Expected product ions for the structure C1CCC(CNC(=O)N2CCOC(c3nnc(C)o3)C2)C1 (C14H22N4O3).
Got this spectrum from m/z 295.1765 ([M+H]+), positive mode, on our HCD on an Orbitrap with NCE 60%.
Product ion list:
W [≤ 5 %]: 42.034 [C2H4N+] 84.044 [C4H6NO+] 111.055 [C5H7N2O+] 168.077 [C7H10N3O2+]. M [5–30 %]: 44.049 [C2H6N+] 55.054 [C4H7+] 56.049 [C3H6N+] 57.044 [C2H5N2+] 58.065 [C3H8N+] 70.028 [C3H4NO+] 83.024 [C3H3N2O+] 83.085 [C6H11+] 99.055 [C4H7N2O+] 115.050 [C4H7N2O2+] 128.081 [C5H10N3O+] 170.092 [C7H12N3O2+]. S [> 30 %]: 72.044 [C3H6NO+] 85.039 [C3H5N2O+] 86.060 [C4H8NO+] 141.065 [C6H9N2O2+].
